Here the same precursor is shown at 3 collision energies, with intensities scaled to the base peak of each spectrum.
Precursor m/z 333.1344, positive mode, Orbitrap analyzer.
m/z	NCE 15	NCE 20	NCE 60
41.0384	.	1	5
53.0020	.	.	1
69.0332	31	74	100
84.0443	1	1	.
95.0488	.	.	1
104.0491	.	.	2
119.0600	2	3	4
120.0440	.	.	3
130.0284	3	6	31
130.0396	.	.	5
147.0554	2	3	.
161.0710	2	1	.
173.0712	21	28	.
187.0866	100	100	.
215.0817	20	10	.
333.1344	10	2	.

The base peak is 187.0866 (C11H11N2O+) when the collision energy is low and 69.0332 (C4H5O+) when it is high.
ADDUCT	[M+H]+
FORMULA	C19H16N4O2
SMILES	c1ccccc1-c1noc(CC(C)NC(=O)c2cccc(C#N)c2)n1
